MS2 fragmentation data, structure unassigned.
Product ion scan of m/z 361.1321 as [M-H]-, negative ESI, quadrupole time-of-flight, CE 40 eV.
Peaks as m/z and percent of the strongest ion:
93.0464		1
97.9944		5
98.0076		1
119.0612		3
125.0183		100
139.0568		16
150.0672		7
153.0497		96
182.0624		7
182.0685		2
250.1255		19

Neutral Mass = 362.1388
Precursor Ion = C15H20F3N4OS-
Fragments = 153.0497 C7H9N2S-, 125.0183 C5H5N2S-, 119.0612 C7H7N2-, 97.9944 C3H2N2S-
Formula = C15H21F3N4OS
Rdbe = 6
Groups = tertiary amine; urea; pyrrolidine; thiazole; trifluoromethyl
Smiles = O=C(NCC1CCN(CC(F)(F)F)C1)Nc1nc(C2CCC2)cs1
